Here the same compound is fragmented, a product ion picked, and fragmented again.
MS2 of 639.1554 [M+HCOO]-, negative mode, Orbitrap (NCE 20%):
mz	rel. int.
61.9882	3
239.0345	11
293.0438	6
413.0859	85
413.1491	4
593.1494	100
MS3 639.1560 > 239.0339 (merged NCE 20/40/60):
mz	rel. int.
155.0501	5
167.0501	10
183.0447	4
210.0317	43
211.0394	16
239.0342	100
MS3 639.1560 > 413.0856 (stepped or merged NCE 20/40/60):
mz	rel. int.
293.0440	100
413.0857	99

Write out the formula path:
C28H31O17- -(C14H24O13)-> C14H7O4-
C28H31O17- -(C7H14O8)-> C21H17O9-
FORMULA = C27H30O15
SMILES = O=c1cc(-c2ccc(O)cc2)oc2c(C3OC(CO)C(O)C(O)C3O)c(O)c(C3OC(CO)C(O)C(O)C3O)c(O)c12
NAME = Vicenin 2
REPORTED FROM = Passiflora incarnata, Citrus reticulata, Citrus deliciosa, Vicia faba and 81 more
